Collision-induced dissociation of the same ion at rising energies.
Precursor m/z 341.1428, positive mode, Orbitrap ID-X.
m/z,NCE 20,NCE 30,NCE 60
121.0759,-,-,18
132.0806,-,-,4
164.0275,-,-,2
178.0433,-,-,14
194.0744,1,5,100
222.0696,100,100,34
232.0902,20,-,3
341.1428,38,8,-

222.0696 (C10H12N3OS+) dominates at low energy and 194.0744 (C9H12N3S+) at high energy.
Which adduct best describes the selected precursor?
[M+H]+
Assigned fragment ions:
222.0696 C10H12N3OS+, 194.0744 C9H12N3S+, 178.0433 C8H8N3S+
Predicted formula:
C18H20N4OS
What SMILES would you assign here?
O=C(CSc1cc(N2CCCC2)ncn1)N1CCc2ccccc21
